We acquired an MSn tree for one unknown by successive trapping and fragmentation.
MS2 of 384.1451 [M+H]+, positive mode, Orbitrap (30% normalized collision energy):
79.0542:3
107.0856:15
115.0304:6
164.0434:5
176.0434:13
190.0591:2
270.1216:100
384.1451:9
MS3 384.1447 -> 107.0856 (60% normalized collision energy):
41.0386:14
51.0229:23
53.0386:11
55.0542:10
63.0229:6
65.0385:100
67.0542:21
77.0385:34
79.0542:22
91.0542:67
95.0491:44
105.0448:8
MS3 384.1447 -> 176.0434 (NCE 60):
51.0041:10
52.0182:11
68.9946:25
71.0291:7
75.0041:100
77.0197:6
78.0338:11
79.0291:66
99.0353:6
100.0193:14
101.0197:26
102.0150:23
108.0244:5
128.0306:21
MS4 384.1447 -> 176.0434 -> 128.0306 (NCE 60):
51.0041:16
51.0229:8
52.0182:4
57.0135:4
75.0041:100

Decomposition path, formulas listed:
C17H18F4N5O+ -(C9H7F4N5O)-> C8H11+
C17H18F4N5O+ -(C11H13FN2O)-> C6H5F3N3+ -(FHN2)-> C6H4F2N+
What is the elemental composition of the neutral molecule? C17H17F4N5O. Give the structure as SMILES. Fc1cnc(OCC23CCCC2CN(c2ccc(C(F)(F)F)nn2)C3)nc1.
